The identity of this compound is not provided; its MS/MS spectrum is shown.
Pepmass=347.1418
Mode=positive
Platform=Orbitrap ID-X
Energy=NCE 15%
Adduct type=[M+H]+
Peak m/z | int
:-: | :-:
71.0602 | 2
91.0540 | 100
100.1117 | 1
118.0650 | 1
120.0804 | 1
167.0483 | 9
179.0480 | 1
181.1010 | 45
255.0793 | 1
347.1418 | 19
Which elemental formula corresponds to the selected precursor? C18H23N2O3S+. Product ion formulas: 167.0483 C4H11N2O3S+, 91.0540 C7H7+. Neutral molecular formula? C18H22N2O3S. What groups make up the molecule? amide; sulfonamide; benzene ring. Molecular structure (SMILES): CN(Cc1ccccc1)C(=O)CN(Cc1ccccc1)S(C)(=O)=O.
